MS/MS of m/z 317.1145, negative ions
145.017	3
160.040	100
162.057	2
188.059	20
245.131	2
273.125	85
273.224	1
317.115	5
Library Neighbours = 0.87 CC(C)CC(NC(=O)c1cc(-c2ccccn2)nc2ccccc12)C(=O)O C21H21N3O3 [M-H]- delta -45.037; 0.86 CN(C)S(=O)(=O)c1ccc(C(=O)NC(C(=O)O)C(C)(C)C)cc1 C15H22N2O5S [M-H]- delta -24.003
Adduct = [M-H]-
Candidate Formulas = C16H18N2O5 (+0.6 ppm), C22H16F2 (-0.7 ppm), C19H23ClS (+2.8 ppm), C11H18F4N2O4 (+4.7 ppm), C7H17F3N8OS (+6.2 ppm); 57 CHNOPSFCl formulas within 10 ppm
Formula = C16H18N2O5
Fragments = 273.125 C15H17N2O3-; 188.059 C10H8N2O2-; 160.040 C9H6NO2-
Neutral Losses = CO2 (carbon dioxide) to 273.125
Smiles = CC(C)CC(NC(=O)c1ccc2c(c1)C(=O)N(C)C2=O)C(=O)O
Name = (2R)-4-methyl-2-[(2-methyl-1,3-dioxo-2,3-dihydro-1H-isoindol-5-yl)formamido]pentanoic acid
Instrument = Bruker timsTOF Pro 2
Collision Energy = stepped 20/40/60 eV
Ccs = 181.3
